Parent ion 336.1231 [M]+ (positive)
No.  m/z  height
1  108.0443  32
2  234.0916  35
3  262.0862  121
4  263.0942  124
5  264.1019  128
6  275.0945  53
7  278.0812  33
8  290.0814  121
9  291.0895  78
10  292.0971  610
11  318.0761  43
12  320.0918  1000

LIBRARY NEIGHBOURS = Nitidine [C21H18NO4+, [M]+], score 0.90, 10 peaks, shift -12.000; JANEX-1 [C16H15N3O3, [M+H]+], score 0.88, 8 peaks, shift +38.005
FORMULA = C20H18NO4+
FRAGMENTS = 320.0918 C19H14NO4+; 292.0971 C18H14NO3+; 291.0895 C18H13NO3+; 290.0814 C18H12NO3+; 275.0945 C18H13NO2+; 264.1019 C17H14NO2+; 263.0942 C17H13NO2+; 262.0862 C17H12NO2+
CLASS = Alkaloids and derivatives > Protoberberine alkaloids and derivatives
NP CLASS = Alkaloids; Tyrosine alkaloids
NAME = Epiberberine
SMILES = COc1cc2c(cc1OC)-c1cc3ccc4c(c3c[n+]1CC2)OCO4
REPORTED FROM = Coptis chinensis, Corydalis yanhusuo, Coptis japonica and others
INSTRUMENT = Orbitrap ID-X
COLLISION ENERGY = NCE 60%
